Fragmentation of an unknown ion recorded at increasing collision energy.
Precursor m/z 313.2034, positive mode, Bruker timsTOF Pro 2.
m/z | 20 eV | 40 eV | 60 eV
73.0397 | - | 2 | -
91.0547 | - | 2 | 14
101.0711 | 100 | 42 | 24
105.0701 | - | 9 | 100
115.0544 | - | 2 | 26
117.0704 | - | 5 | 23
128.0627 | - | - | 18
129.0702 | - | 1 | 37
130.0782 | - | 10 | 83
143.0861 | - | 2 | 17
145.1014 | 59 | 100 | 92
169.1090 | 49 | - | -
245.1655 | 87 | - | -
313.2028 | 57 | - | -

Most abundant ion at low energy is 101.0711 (C4H9N2O+); at high energy it is 105.0701 (C8H9+).
- Ionized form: [M+H]+
- Molecular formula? C18H24N4O
- Which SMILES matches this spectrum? Cc1ccc2c(c1)C(NC(=O)NCCCn1ccnc1)C(C)C2
